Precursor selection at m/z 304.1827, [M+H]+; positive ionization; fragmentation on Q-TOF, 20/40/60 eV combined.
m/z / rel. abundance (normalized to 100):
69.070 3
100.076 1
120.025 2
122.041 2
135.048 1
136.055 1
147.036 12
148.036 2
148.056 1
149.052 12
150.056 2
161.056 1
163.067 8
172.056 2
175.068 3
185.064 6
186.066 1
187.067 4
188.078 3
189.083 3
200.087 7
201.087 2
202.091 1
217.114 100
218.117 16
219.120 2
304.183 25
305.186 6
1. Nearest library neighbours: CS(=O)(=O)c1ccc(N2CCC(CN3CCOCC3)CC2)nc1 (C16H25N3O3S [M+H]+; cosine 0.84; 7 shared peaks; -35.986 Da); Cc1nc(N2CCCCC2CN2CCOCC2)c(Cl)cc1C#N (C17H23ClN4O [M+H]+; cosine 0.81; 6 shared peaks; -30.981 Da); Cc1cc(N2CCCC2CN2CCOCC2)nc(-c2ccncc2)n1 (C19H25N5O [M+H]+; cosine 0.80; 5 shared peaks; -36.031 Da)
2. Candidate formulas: C17H22FN3O (+2.4 ppm), C10H19F2N9 (+7.5 ppm), C14H26FN3OS (-8.7 ppm); 16 CHNOPSFCl formulas within 10 ppm
3. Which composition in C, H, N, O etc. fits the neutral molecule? C17H22FN3O
4. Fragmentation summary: 217.114 C13H14FN2+; 149.052 C8H6FN2+; 147.036 C8H4FN2+
5. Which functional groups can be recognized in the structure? tertiary amine; aniline nitrogen; nitrile; benzene ring; piperidine; morpholine; aryl fluoride
6. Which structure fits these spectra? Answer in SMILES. C1CN(c2ccc(F)cc2C#N)CCC1CN1CCOCC1
7. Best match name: 5-fluoro-2-{4-[(morpholin-4-yl)methyl]piperidin-1-yl}benzonitrile
